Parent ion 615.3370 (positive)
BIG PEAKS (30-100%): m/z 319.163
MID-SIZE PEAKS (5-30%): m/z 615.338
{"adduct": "[2M+Na]+", "formula": "C15H24N2O4", "rdbe": "5", "instrument": "Bruker timsTOF Pro 2", "collision_energy": "20 eV", "ccs": "232.8"}
